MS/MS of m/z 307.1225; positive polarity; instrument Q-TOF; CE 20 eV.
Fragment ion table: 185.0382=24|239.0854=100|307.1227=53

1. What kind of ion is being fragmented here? [M+H]+
2. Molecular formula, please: C14H18N4O2S
3. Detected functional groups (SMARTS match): sulfone; pyridine; piperidine; imidazole
4. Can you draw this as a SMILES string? CS(=O)(=O)c1ccc(N2CCC(n3ccnc3)CC2)nc1
